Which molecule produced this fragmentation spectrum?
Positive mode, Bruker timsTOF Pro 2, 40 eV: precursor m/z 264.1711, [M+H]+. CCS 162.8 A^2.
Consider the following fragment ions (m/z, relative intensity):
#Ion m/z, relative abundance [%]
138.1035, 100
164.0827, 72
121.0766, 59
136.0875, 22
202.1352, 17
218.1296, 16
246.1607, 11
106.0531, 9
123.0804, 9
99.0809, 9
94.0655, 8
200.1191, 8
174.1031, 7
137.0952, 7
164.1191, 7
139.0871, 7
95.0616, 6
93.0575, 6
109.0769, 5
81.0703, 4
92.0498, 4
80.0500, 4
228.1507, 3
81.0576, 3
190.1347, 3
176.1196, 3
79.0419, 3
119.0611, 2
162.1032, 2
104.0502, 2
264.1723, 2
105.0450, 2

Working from [M+H]+: M = 264.1711 - 1.0073 = 263.1638 Da.
Candidates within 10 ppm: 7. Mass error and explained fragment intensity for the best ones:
C7H21N9S -0.9 ppm, 37%
C14H21N3O2 +1.7 ppm, 97%
C9H22ClN7 +4.9 ppm, 23%
C7H18FN9O +7.6 ppm, 78%
Result: C14H21N3O2 explains the most MS/MS signal at +1.7 ppm, RDBE 6.
Taking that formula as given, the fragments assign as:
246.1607 C14H20N3O+, loss of water (H2O)
218.1296 C12H16N3O+, loss of C2H6O
202.1352 C12H16N3+, loss of C2H6O2
164.0827 C8H10N3O+, loss of C6H12O
138.1035 C7H12N3+, loss of C7H10O2
136.0875 C7H10N3+, loss of C7H12O2
121.0766 C7H9N2+, loss of C7H13NO2
106.0531 C6H6N2+, loss of C8H16NO2
99.0809 C6H11O+, loss of C8H11N3O
Substructure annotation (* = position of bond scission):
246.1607 *CCCC(C(=O)Nc1ccc(N(C)C)cn1)C(*)C
164.0827 *C(=O)Nc1ccc(N(C)C)cn1
138.1035 *Nc1ccc(N(C)C)cn1
136.0875 *Nc1ccc(N(C)C)cn1
The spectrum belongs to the C14H21N3O2 compound CC1OCCCC1C(=O)Nc1ccc(N(C)C)cn1.
